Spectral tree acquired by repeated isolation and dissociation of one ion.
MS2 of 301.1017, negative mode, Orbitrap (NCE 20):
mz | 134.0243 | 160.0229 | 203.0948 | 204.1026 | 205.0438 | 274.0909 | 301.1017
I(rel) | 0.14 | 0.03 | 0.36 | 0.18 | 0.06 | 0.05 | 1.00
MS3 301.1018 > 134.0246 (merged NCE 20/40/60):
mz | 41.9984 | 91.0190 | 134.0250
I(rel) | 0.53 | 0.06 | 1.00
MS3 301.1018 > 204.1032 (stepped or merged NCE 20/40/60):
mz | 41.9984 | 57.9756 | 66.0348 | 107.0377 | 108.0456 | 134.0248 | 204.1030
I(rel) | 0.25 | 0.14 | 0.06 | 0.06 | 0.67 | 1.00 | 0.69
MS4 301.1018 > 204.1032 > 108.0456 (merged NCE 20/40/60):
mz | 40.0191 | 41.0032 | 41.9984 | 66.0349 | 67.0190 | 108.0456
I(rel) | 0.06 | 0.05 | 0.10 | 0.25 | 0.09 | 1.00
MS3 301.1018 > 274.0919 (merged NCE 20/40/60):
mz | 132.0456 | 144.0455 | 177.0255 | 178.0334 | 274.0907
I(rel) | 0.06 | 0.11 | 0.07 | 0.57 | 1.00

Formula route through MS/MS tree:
C16H17N2O2S- -(C9H13NS)-> C7H4NO2-
C16H17N2O2S- -(C4H3NS)-> C12H14NO2- -(C6H8O)-> C6H6NO-
C16H17N2O2S- -(CHN)-> C15H16NO2S-
Question: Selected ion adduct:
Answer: [M-H]-
Question: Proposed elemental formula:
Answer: C16H18N2O2S
Question: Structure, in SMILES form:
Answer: c1(COc2cccc(NC(=O)C3CCCC3)c2)cscn1
